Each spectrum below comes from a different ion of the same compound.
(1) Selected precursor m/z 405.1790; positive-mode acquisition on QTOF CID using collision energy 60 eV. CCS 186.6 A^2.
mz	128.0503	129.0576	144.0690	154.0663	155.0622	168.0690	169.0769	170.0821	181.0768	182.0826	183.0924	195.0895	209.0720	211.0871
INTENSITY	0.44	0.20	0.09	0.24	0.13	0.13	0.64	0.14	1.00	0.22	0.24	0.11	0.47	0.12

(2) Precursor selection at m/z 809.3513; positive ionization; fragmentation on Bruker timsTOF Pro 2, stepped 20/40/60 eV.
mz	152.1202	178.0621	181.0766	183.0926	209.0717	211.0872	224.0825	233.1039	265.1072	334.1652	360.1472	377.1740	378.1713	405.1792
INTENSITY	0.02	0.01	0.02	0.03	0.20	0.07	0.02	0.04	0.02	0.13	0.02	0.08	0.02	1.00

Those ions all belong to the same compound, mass 404.1717 from 405.1790 as [M+H]+; 404.1720 from 809.3513 as [2M+H]+.
Q: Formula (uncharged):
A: C20H20N8O2
Q: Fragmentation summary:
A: from the [2M+H]+ precursor, 405.1792 C20H21N8O2+
Q: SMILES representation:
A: Cc1c(C(=O)N2CCCC(c3nc(=O)[nH][nH]3)C2)nnn1-c1cccc2cccnc12
